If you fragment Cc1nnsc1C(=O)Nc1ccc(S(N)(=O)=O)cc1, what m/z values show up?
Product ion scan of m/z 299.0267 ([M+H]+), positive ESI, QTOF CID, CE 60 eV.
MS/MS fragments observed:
+++ (above 30% of base peak)	90.0343 [C6H4N+],101.0163 [C3H5N2S+],117.0578,80.0495,91.0545,130.0651,118.0660,160.0220,103.0543,172.0216
++ (5-30%)	75.0233 [C6H3+],102.0457,77.0386 [C6H5+],128.0509,70.9950,107.0607,134.0181,101.0381,98.9921,103.0430 [C7H5N+]
